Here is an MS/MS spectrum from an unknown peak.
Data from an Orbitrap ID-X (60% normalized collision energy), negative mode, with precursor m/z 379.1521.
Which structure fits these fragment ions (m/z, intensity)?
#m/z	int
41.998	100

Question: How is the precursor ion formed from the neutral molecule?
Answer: [M-H]-
Question: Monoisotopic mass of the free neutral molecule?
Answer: 380.1597
Question: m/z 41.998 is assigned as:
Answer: CNO-
Question: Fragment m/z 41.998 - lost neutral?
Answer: C18H19N5O2
Question: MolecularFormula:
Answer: C19H20N6O3
Question: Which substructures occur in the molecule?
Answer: amide, benzene ring, piperidine
Question: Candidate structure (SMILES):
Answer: O=C(c1cccc(-c2noc(=O)[nH]2)c1)N1CCC(c2nnc3n2CCC3)CC1
